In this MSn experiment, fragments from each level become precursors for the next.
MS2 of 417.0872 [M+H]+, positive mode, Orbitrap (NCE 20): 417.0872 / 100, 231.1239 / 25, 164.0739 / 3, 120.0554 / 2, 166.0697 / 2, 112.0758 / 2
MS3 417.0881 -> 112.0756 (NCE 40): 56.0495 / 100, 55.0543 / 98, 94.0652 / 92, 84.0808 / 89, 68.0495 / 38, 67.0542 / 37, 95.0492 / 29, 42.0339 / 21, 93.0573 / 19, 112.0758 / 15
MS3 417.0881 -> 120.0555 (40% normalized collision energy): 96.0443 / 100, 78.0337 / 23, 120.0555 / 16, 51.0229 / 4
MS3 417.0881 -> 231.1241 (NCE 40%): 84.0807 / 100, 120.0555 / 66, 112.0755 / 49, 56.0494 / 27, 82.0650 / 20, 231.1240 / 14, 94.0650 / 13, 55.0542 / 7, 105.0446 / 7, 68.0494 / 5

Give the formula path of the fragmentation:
C20H19Cl2N4O2+ -(C14H9Cl2N3O)-> C6H10NO+
C20H19Cl2N4O2+ -(C14H13Cl2NO2)-> C6H6N3+
C20H19Cl2N4O2+ -(C8H4Cl2O)-> C12H15N4O+
Which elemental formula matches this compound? C20H18Cl2N4O2. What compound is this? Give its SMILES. O=C(Cc1ccc(Cl)c(Cl)c1)N1CCC(c2nc(-c3ccccn3)no2)CC1.
